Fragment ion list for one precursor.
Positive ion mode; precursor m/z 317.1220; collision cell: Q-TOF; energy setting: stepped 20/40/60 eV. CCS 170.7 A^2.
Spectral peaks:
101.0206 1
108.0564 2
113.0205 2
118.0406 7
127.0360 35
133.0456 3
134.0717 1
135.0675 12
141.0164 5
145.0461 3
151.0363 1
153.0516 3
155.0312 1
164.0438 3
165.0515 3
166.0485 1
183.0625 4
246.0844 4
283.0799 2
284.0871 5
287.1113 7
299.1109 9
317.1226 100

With [M+H]+ as the ion type, we get M = 317.1220 - 1.0073 = 316.1147.
Within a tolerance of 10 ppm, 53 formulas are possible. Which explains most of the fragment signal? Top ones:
C13H15F3N4O2 0.0 ppm, 60%
C11H20N6OS2 +2.3 ppm, 70%
C16H14F2N4O +3.7 ppm, 78%
Only C16H14F2N4O explains m/z 145.0461, assigning it to C7H7F2O+; C11H20N6OS2 does not.
Fragments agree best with C16H14F2N4O, which has 11 rings plus double bonds and a +3.7 ppm error.
Sub-formulas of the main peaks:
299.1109 C16H13F2N4+, loss of water (H2O)
287.1113 C15H13F2N4+, loss of formaldehyde (CH2O)
284.0871 C15H10F2N4+, loss of CH5O
183.0625 C10H9F2O+, loss of C6H6N4
165.0515 C10H7F2+, loss of C6H8N4O
141.0164 C7H3F2O+, loss of C9H12N4
127.0360 C7H5F2+, loss of C9H10N4O
Structural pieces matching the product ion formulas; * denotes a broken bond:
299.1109 *CCC(Nc1ncnc2[nH]ccc12)C(*)c1ccc(F)c(F)c1
287.1113 *CC(Nc1ncnc2[nH]ccc12)C(*)c1ccc(F)c(F)c1
284.0871 *CC(Nc1ncnc2[nH]ccc12)C(*)c1ccc(F)c(F)c1
183.0625 *C1CCOC1c1ccc(F)c(F)c1
Note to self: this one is Fc1ccc(C2OCCC2Nc2ncnc3[nH]ccc23)cc1F, C16H14F2N4O.
